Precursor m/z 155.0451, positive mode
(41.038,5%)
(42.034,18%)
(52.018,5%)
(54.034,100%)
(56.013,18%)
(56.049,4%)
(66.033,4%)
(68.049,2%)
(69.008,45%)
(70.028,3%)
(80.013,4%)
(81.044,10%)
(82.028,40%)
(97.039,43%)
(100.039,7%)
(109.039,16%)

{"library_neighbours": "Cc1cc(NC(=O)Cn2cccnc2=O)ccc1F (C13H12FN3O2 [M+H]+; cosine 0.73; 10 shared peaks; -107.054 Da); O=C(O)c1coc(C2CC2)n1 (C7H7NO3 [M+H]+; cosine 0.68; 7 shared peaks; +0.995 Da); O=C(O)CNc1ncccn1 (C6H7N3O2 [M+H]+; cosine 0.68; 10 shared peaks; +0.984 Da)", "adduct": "[M+H]+", "formula": "C6H6N2O3", "neutral_losses": "CH2O2 (formic acid (or H2O + CO)) to 109.039", "smiles": "O=C(O)Cn1cccnc1=O", "instrument": "Orbitrap ID-X", "collision_energy": "60% (normalized)"}
